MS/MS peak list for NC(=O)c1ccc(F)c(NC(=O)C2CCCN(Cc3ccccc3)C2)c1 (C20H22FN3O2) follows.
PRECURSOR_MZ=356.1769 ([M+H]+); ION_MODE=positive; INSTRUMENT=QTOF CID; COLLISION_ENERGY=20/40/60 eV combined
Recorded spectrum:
mz,intensity
84.0810,3
91.0544,100
174.1280,7
202.1231,12
229.0981,4
356.1779,74
